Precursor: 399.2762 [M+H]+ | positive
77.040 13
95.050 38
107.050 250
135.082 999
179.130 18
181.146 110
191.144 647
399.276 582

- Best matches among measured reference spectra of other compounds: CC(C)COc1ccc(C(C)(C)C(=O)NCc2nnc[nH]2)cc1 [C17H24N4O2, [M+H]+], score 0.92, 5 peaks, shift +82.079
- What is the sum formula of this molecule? C23H34N4O2
- What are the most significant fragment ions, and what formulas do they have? 191.144 C13H19O+, 181.146 C9H17N4+, 135.082 C9H11O+, 107.050 C7H7O+, 95.050 C6H7O+
- Suggested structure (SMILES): CCc1nc(C2CCN(C(=O)C(C)(C)c3ccc(OCC(C)C)cc3)CC2)n[nH]1
- Instrument: Bruker timsTOF Pro 2
- Which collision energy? stepped 20/40/60 eV
- Collision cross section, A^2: 203.9
